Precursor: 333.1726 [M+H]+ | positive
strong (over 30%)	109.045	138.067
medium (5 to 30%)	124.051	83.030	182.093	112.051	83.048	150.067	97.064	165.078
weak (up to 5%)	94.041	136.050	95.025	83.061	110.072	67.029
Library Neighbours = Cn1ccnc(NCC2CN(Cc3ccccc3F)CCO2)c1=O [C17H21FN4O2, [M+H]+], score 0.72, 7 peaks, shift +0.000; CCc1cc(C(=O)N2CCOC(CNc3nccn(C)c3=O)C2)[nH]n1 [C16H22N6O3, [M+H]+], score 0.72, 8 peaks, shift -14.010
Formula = C17H21FN4O2
Fragments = 182.093 C8H12N3O2+; 136.050 C6H6N3O+; 110.072 C5H8N3+; 109.045 C7H6F+; 95.025 C4H3N2O+; 83.061 C4H7N2+; 67.029 C3H3N2+
Smiles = c1(F)cccc(CN2CCN(c3cncc(OCCO)n3)CC2)c1
Instrument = Bruker timsTOF Pro 2
Collision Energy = 60 eV
Ccs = 177.4
